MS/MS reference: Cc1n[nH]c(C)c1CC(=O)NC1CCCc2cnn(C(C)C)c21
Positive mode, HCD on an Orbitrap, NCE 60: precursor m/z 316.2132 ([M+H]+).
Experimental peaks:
S, >30%: [109.0758 [C6H9N2+]; 121.0759 [C7H9N2+]]
M, 5-30%: [94.0649 [C6H8N+]; 154.0975 [C7H12N3O+]]
W, <5%: [80.0492 [C5H6N+]; 81.0570 [C5H7N+]; 104.0492 [C7H6N+]; 137.0708 [C7H9N2O+]]
